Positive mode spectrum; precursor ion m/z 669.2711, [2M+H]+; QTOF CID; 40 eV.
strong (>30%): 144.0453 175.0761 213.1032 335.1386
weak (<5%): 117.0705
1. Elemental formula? C20H18N2O3
2. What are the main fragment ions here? 335.1386 C20H19N2O3+, 213.1032 C13H13N2O+, 144.0453 C9H6NO+
3. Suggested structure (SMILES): N#CCc1cccc(C(=O)N2CCCC2c2ccc3c(c2)OCO3)c1
